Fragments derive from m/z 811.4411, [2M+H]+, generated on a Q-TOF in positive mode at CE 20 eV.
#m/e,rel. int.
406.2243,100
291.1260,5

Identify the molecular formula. C23H27N5O2
Main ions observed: 406.2243 C23H28N5O2+
